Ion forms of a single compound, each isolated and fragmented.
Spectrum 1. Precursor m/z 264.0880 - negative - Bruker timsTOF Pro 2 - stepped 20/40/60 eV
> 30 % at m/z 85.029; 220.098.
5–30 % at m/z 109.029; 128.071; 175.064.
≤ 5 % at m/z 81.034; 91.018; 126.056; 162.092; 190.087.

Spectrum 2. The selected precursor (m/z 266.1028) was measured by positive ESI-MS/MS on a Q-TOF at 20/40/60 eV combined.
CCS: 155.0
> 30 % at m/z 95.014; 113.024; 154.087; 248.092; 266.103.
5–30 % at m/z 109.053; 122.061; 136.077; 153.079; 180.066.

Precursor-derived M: 265.0953 from 264.0880 as [M-H]-; 265.0955 from 266.1028 as [M+H]+.
Q: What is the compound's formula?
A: C13H15NO5
Q: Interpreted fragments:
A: from the [M+H]+ precursor, 248.092 C13H14NO4+, 180.066 C9H10NO3+, 154.087 C8H12NO2+, 113.024 C5H5O3+, 95.014 C5H3O2+
Q: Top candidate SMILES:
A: C1CC1(C(=O)O)C(=O)N1CCOC(c2ccco2)C1
Q: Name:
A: 1-[2-(furan-2-yl)morpholine-4-carbonyl]cyclopropane-1-carboxylic acid
